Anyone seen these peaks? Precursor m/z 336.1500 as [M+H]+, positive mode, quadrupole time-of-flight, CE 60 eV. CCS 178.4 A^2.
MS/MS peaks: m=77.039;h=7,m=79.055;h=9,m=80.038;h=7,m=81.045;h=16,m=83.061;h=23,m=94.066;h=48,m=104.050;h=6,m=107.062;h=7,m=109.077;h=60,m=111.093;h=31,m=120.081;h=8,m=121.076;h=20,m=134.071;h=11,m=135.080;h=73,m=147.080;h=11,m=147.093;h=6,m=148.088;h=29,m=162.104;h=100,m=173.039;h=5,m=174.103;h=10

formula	C15H21N5O2S
name	1-ethyl-2-methyl-N-(4-methyl-5,6,7,8-tetrahydroquinazolin-2-yl)-1H-imidazole-5-sulfonamide
smiles	CCn1c(S(=O)(=O)Nc2nc(C)c3c(n2)CCCC3)cnc1C
